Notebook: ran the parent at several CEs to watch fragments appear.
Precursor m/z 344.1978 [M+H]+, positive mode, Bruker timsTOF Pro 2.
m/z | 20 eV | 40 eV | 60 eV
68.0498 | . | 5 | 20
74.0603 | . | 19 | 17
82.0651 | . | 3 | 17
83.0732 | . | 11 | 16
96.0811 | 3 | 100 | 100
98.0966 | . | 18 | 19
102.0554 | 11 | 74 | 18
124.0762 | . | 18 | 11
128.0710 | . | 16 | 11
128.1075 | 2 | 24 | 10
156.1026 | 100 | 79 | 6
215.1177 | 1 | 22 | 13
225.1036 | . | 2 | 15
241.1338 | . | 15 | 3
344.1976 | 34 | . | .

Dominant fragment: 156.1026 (C8H14NO2+) at low energy, 96.0811 (C6H10N+) at high energy.
Q: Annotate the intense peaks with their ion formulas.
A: 241.1338 C15H17N2O+, 225.1036 C14H13N2O+, 215.1177 C13H15N2O+, 156.1026 C8H14NO2+, 128.1075 C7H14NO+, 128.0710 C6H10NO2+, 124.0762 C7H10NO+, 102.0554 C4H8NO2+
Q: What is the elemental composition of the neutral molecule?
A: C19H25N3O3
Q: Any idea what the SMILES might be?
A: COC(=O)CN1CCC(Nc2ccc(C)c(-c3nc(C)co3)c2)CC1
Q: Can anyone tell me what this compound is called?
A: methyl 2-(4-{[4-methyl-3-(4-methyl-1,3-oxazol-2-yl)phenyl]amino}piperidin-1-yl)acetate
